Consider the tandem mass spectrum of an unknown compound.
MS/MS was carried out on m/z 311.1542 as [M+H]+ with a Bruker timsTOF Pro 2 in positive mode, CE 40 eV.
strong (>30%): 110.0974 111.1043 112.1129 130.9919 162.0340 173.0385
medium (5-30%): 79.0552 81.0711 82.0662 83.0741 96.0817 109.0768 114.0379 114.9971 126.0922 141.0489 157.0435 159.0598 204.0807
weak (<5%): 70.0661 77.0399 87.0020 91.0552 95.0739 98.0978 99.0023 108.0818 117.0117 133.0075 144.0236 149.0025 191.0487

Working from [M+H]+: M = 311.1542 - 1.0073 = 310.1469 Da.
Formula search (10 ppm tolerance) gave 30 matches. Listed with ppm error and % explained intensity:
C11H23FN4O3S -1.8 ppm, 79%
C14H22N4O2S +1.9 ppm, 79%
C13H24ClFN2O3 +3.1 ppm, 63%
C12H27N2O3PS -3.5 ppm, 69%
Candidate C14H22N4O2S preferred (+1.9 ppm, RDBE 6); candidates such as C11H23FN4O3S achieve the same coverage only with more heteroatom kinds.
Explaining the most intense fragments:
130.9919 C3H3N2O2S+, loss of C11H20N2
112.1129 C7H14N+, loss of C7H9N3O2S
111.1043 C7H13N+, loss of C7H10N3O2S
110.0974 C7H12N+, loss of C7H11N3O2S
81.0711 C6H9+, loss of C8H14N4O2S
Structural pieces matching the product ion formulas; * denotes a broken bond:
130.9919 *n1cnc(S(*)(=O)=O)c1
112.1129 *N(C)C1(*)CCCCC1
111.1043 *N(C)C1(*)CCCCC1
110.0974 *C1(C#N)CCCCC1
Final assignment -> N-(1-cyanocyclohexyl)-N-methyl-1-(propan-2-yl)-1H-imidazole-4-sulfonamide, C14H22N4O2S, CC(C)n1cnc(S(=O)(=O)N(C)C2(C#N)CCCCC2)c1
